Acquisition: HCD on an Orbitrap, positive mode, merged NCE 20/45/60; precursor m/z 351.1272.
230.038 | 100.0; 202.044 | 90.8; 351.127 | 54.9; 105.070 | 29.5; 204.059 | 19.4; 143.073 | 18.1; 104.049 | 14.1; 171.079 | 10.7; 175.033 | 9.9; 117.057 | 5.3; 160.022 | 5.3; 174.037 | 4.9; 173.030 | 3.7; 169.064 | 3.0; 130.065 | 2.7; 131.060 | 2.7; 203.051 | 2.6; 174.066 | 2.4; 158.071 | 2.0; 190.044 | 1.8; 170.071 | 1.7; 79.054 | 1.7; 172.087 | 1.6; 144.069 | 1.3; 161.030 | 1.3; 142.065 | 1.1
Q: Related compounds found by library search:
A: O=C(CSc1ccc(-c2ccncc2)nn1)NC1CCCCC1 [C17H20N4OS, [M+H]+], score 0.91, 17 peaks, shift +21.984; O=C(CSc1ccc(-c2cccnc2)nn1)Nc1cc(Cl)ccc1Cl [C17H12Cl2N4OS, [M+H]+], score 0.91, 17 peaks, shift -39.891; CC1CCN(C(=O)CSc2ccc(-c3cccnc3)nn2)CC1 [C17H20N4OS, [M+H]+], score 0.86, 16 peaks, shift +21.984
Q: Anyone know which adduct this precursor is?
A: [M+H]+
Q: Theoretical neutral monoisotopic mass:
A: 350.1201
Q: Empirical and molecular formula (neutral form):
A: C19H18N4OS
Q: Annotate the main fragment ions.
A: 230.038 C11H8N3OS+, 204.059 C10H10N3S+, 202.044 C10H8N3S+, 160.022 C9H6NS+, 143.073 C10H9N+, 117.057 C8H7N+, 105.070 C8H9+, 104.049 C7H6N+
Q: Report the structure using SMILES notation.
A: Cc1ccc(CNC(=O)CSc2ccc(-c3ccncc3)nn2)cc1
